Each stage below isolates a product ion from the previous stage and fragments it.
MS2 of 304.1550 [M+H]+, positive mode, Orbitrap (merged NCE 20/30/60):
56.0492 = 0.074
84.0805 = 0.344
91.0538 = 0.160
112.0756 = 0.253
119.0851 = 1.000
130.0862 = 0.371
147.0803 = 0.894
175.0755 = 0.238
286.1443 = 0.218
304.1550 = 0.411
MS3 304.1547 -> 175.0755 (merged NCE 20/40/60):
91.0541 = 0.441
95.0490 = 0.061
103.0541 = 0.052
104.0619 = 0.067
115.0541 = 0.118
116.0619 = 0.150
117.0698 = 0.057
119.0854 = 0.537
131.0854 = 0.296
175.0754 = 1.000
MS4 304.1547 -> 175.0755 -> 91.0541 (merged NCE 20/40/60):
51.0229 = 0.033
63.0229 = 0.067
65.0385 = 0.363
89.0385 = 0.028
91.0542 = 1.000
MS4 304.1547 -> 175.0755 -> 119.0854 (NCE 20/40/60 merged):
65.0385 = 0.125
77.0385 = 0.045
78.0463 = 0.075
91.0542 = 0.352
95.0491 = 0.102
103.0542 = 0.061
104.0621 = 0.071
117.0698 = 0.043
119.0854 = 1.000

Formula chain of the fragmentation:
C17H22NO4+ -(C6H11NO2)-> C11H11O2+ -(C4H4O2)-> C7H7+
C17H22NO4+ -(C6H11NO2)-> C11H11O2+ -(C2O2)-> C9H11+
Formula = C17H21NO4
Smiles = Cc1cc2c(cc1C)OC(C(=O)N1CCCC(C(=O)O)C1)C2
